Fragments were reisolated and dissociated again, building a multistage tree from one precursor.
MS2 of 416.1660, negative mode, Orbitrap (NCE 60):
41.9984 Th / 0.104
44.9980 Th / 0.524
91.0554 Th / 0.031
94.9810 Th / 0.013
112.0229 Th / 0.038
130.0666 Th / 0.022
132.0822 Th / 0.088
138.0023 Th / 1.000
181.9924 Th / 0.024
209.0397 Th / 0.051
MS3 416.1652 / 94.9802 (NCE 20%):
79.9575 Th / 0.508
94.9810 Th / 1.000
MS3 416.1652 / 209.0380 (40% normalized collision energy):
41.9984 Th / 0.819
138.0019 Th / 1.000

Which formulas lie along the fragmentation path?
C21H26N3O4S-, minus C12H17NO2 gives C9H9N2O2S-
Question: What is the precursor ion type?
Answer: [M+HCOO]-
Question: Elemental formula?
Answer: C20H25N3O2S
Question: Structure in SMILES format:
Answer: C1CC(c2cccc(C)c2)N(C(=O)Nc2cc(C(=O)NCC)sc2C)C1
